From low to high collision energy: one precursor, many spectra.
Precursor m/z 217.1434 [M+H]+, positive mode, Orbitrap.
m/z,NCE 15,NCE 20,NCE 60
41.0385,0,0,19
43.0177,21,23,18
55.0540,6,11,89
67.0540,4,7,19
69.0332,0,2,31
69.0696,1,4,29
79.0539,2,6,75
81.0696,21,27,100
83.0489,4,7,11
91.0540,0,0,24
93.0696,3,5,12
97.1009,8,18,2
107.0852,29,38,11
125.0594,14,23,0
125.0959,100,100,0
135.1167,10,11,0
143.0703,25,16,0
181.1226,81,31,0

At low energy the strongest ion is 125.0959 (C8H13O+), but at high energy 81.0696 (C6H9+) outgrows it.
Fragments: 181.1226 C11H17O2+; 143.0703 C7H11O3+; 135.1167 C10H15+; 125.0959 C8H13O+; 125.0594 C7H9O2+; 107.0852 C8H11+; 97.1009 C7H13+; 93.0696 C7H9+
Formula: C11H20O4
Class: Oxolanes
Smiles: CCC(O)CC1CCC(C(C)C(=O)O)O1
Name: Homononactinic acid
